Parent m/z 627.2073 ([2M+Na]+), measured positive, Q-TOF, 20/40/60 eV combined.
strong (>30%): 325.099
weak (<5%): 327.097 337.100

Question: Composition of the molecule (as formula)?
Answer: C16H18N2O2S
